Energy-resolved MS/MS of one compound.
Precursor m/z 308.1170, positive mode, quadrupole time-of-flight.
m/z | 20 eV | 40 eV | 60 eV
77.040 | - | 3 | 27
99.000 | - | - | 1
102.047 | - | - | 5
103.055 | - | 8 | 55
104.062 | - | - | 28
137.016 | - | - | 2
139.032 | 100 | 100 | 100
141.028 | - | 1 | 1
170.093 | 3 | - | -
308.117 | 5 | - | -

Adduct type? [M+H]+. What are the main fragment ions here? 139.032 C8H8Cl+, 104.062 C8H8+, 103.055 C8H7+, 77.040 C6H5+. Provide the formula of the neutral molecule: C15H18ClN3O2. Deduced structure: Cc1cc(Cl)ccc1CN1CCN2C(=O)C(=O)NCC2C1.
